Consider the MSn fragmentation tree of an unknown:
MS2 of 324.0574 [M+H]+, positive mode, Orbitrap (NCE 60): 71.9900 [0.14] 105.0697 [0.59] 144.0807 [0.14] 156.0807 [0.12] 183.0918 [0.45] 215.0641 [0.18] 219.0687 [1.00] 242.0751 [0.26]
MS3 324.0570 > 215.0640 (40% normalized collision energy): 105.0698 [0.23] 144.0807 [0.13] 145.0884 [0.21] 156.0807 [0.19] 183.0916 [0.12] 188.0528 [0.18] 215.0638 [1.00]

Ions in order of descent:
C14H15ClN3O2S+ -(C2H4ClNO2)-> C12H11N2S+
Formula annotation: C14H14ClN3O2S
Assign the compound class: Aryl thioethers
Give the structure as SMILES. Cc1cccc(Nc2cc(Cl)nc(SCC(=O)O)n2)c1C
Molecule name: Pirinixic acid
